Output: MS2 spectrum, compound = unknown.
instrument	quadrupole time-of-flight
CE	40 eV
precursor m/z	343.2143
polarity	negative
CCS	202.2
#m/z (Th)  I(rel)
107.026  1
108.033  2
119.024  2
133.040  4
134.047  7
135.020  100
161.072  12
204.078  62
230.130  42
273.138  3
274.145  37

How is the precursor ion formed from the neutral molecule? [M-H]-. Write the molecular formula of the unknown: C19H28N4O2. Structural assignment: c1(NC(=O)N2CCC(N3CCCC3)C2)ccc(OC2CCCC2)nc1.
